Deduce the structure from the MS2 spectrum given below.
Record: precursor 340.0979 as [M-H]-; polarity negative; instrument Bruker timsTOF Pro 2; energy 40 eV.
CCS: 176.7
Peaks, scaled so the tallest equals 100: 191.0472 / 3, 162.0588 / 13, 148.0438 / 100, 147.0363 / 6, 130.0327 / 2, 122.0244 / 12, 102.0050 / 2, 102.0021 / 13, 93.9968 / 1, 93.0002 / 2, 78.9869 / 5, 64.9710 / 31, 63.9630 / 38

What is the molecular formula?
C14H19N3O5S
Please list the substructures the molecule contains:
amide, nitro, sulfonamide, benzene ring
Give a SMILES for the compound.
O=C(NCCS(=O)(=O)NCC1CCC1)c1ccc([N+](=O)[O-])cc1
